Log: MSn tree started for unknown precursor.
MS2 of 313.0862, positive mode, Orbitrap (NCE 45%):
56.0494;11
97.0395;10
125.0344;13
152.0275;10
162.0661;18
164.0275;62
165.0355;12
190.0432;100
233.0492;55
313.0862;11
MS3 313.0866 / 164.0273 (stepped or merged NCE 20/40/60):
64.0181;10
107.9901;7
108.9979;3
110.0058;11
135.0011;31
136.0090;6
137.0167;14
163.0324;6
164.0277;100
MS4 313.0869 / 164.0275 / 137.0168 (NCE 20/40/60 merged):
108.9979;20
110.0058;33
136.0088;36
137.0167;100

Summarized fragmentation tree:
C14H13N6OS+, minus C7H7N3O gives C7H6N3S+, minus CHN gives C6H5N2S+
adduct: [M+H]+
formula: C14H12N6OS
smiles: O=C(NC1CN(c2ncnc3ccsc23)C1)c1cnccn1
